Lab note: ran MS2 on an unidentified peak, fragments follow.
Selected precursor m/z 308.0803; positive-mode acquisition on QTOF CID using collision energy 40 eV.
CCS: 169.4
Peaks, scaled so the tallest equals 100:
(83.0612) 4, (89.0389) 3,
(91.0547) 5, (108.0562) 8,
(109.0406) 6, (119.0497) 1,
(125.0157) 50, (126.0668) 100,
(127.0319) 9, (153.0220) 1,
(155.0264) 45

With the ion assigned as [M+H]+, the free molecule has mass 308.0803 - 1.0073 = 307.0730.
Searched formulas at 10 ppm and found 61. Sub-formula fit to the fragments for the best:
C9H11F2N5O5 +0.6 ppm, 100%
C14H14ClN3O3 +2.1 ppm, 100%
C13H14N3O4P +2.7 ppm, 100%
In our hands C14H14ClN3O3 and C9H11F2N5O5 covered the product ions equally; we went with C14H14ClN3O3 (+2.1 ppm, RDBE 9).
Explained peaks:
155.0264 C8H8ClO+, loss of C6H7N3O2
127.0319 C7H8Cl+, loss of C7H7N3O3
126.0668 C5H8N3O+, loss of C9H7ClO2
125.0157 C7H6Cl+, loss of C7H9N3O3; chlorobenzyl
108.0562 C5H6N3+, loss of C9H9ClO3
Fragment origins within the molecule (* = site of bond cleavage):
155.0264 *Cc1c(Cl)cccc1OC
127.0319 *Cc1c(*)cccc1Cl
126.0668 *Nc1cc(C)[nH]c(=O)n1
125.0157 *Cc1c(*)cccc1Cl
It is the C14H14ClN3O3 compound drawn as COc1cccc(Cl)c1CC(=O)Nc1cc(C)[nH]c(=O)n1.
